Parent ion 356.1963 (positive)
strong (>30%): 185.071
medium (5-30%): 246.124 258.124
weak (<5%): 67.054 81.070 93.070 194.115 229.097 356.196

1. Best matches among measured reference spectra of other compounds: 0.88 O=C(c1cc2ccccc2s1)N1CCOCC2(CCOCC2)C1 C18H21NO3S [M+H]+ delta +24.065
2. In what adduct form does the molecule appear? [M+H]+
3. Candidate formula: C20H25N3O3
4. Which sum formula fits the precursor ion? C20H26N3O3+
5. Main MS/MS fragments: 258.124 C14H16N3O2+; 246.124 C13H16N3O2+; 185.071 C11H9N2O+
6. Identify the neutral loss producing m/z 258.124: C6H10O
7. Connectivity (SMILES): Cc1cc(C(=O)N2CCOC3(CCOCC3)CC2)ccc1-n1cccn1
8. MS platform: Orbitrap ID-X
9. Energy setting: 30% (normalized)
